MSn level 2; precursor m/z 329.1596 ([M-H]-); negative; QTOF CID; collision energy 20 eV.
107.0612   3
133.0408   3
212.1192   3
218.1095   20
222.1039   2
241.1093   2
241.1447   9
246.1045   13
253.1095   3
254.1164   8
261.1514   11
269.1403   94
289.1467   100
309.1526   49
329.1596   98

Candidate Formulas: C15H21F3N4O (+0.4 ppm), C13H18N10O (+1.1 ppm), C18H20F2N4 (+3.9 ppm), C8H18F4N10 (+5.1 ppm); 44 CHNOPSFCl formulas within 10 ppm
Formula: C15H21F3N4O
Fragments: 309.1526 C15H19F2N4O-, 289.1467 C15H18FN4O-, 269.1403 C15H17N4O-
Neutral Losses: FH (hydrogen fluoride) to 309.1526
Smiles: CCn1nc(NC(=O)C2CN(C)CC2C(F)(F)F)cc1C1CC1
Name: (3S,4S)-N-(5-cyclopropyl-1-ethyl-1H-pyrazol-3-yl)-1-methyl-4-(trifluoromethyl)pyrrolidine-3-carboxamide
